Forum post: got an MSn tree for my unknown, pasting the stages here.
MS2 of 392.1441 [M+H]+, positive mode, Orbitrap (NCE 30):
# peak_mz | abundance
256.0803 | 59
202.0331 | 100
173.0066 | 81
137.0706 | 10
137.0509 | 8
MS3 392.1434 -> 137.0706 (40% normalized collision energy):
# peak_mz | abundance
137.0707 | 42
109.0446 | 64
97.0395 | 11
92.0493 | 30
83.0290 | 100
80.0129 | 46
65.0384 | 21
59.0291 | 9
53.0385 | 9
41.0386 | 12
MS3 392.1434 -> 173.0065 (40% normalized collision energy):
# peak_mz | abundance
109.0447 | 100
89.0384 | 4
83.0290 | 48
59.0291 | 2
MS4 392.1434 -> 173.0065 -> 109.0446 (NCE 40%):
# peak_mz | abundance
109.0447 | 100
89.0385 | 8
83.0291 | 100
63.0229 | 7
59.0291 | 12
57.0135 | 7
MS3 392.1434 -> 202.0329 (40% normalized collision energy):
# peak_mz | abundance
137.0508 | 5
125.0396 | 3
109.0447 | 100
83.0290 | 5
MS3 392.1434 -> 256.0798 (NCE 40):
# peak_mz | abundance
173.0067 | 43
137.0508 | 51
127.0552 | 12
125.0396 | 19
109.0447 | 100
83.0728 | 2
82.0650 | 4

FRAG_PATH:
C19H23FN3O3S+ -(C12H14FNO2S)-> C7H9N2O+
C19H23FN3O3S+ -(C12H17N3O)-> C7H6FO2S+ -(O2S)-> C7H6F+
C19H23FN3O3S+ -(C11H14N2O)-> C8H9FNO2S+
C19H23FN3O3S+ -(C7H8N2O)-> C12H15FNO2S+
- Give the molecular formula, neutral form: C19H22FN3O3S
- Top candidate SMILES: Cc1cc(F)ccc1S(=O)(=O)N1CCC(COc2ccc(C3CC3)nn2)C1
